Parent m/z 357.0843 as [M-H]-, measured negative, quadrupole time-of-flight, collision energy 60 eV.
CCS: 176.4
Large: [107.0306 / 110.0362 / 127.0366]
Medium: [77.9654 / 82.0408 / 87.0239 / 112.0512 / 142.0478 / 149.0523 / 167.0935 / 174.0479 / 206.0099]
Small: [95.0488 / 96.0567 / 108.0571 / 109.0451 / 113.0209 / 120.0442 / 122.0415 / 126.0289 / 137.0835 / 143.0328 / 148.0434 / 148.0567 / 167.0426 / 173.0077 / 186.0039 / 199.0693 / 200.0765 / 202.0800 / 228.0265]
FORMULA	C14H16F2N4O3S
FRAGMENTS	127.0366 C7H5F2-, 110.0362 C4H4N3O-, 107.0306 C7H4F-, 82.0408 C3H4N3-, 77.9654 NO2S-
RDBE	8
SMILES	Cc1n[nH]c(C2OCCC2NS(=O)(=O)c2cc(F)c(C)cc2F)n1
